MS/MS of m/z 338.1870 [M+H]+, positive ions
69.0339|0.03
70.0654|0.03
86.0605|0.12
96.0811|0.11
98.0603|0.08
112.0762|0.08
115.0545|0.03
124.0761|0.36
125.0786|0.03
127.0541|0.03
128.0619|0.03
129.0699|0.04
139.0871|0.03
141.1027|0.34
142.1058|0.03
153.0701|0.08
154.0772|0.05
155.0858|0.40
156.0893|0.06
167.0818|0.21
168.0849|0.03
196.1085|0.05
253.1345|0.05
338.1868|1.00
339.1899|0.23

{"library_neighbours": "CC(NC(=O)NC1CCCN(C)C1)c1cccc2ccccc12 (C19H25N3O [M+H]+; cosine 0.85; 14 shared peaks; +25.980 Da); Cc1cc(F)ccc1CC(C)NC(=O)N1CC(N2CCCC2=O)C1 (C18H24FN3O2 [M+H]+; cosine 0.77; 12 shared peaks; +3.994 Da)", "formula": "C20H23N3O2", "rdbe": "11", "name": "N-[2-(naphthalen-1-yl)ethyl]-3-(2-oxopyrrolidin-1-yl)azetidine-1-carboxamide", "smiles": "O=C(NCCc1cccc2ccccc12)N1CC(N2CCCC2=O)C1", "instrument": "Bruker timsTOF Pro 2", "collision_energy": "stepped 20/40/60 eV", "ccs": "175.9"}
